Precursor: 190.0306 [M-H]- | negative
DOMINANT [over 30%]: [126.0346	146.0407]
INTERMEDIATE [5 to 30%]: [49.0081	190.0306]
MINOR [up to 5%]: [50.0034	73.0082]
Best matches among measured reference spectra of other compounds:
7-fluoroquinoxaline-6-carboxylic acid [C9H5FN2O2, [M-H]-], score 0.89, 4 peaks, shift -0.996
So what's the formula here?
C10H6FNO2
Structure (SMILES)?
c1cc(F)cc2cc(C(=O)O)cnc12
Any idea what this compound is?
6-Fluoroquinoline-3-carboxylic acid
MS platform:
Orbitrap ID-X, MSn scans merged into one pseudo-MS2
Energy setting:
merged NCE 15/20/40/60
